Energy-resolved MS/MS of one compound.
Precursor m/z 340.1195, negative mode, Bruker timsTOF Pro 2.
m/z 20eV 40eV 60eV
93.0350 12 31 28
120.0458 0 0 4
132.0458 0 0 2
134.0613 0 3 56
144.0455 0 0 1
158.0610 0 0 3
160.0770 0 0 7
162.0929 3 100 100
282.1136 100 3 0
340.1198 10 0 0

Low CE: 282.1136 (C17H16NO3-) most intense. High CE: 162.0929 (C10H12NO-) most intense.
Adduct: [M-H]-
Formula: C19H19NO5
Smiles: CC1CCN(C(=O)c2ccc(OCC(=O)O)cc2)c2c(O)cccc21
